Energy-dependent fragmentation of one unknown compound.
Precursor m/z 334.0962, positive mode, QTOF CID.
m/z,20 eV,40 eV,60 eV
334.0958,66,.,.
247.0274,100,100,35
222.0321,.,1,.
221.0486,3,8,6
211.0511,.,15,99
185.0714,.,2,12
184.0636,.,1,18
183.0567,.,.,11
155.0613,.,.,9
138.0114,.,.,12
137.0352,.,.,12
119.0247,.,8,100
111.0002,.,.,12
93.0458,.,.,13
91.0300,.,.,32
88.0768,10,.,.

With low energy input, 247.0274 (C12H8ClN2O2+) is the prominent product ion; with high energy input, 119.0247 (C6H3N2O+) is.
1. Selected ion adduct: [M+H]+
2. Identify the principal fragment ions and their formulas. 247.0274 C12H8ClN2O2+, 211.0511 C12H7N2O2+, 185.0714 C11H9N2O+, 137.0352 C6H5N2O2+, 119.0247 C6H3N2O+, 111.0002 C6H4Cl+
3. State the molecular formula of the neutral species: C16H16ClN3O3
4. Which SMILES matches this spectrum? O=C(Nc1ccnc(Oc2ccccc2Cl)c1)N1CCC1CO
